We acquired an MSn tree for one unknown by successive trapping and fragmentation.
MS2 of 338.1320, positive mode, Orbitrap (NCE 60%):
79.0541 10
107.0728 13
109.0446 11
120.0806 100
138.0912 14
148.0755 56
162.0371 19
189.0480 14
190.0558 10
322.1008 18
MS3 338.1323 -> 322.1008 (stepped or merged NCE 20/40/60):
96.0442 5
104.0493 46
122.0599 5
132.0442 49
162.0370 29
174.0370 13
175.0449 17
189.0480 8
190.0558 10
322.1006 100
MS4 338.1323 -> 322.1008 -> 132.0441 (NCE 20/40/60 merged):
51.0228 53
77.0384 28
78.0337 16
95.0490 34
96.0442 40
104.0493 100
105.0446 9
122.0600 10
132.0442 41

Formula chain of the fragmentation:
C19H20N3OS+ -(CH4)-> C18H16N3OS+ -(C10H10N2S)-> C8H6NO+
Selected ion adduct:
[M+H]+
Elemental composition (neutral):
C19H19N3OS
Proposed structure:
c1(-c2ccsc2)cc(CNC(=O)c2cccc(N(C)C)c2)ccn1
